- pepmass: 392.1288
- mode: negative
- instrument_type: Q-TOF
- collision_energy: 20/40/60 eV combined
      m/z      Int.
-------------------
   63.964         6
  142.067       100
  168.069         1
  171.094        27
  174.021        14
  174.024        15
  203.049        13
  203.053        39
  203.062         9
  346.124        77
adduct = [M+HCOO]-
neutral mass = 347.1304
formula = C17H21N3O3S
neutral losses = CH2O2 (formic acid from the adduct) to 346.124
smiles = N#CC1CN(C(=O)NCC2CCCS2(=O)=O)CC1c1ccccc1
